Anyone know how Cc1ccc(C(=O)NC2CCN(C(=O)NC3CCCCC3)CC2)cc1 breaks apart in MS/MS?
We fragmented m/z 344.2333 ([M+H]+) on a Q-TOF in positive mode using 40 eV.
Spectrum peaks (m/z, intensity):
strong (>30%): 126.128 154.123 344.235
medium (5-30%): 84.081 86.097 112.076 146.097 191.118
weak (<5%): 152.108 203.118 273.160
CCS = 183.9
